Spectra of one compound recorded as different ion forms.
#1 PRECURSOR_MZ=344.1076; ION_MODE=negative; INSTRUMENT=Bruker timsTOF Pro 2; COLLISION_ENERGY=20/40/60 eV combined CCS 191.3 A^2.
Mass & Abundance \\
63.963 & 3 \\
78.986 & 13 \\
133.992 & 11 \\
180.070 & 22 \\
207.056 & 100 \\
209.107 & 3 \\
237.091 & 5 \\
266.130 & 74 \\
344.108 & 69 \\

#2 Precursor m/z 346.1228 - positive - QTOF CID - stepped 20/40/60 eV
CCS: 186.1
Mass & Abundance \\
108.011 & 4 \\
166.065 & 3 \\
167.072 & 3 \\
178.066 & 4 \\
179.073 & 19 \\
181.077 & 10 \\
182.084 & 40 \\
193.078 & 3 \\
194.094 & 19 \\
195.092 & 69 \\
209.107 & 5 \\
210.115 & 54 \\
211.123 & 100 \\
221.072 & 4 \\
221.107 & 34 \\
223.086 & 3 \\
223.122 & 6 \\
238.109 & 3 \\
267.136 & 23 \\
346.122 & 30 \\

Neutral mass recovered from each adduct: 345.1149 from 344.1076 as [M-H]-; 345.1155 from 346.1228 as [M+H]+.
1. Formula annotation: C17H19N3O3S
2. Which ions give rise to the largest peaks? from the [M-H]- precursor, 266.130 C16H16N3O-; 207.056 C13H7N2O-; 133.992 C3H4NO3S-; 78.986 CH3O2S-; 63.963 O2S-
3. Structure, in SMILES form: CCn1c2ccccc2c2cc(NC(=O)CNS(C)(=O)=O)ccc21
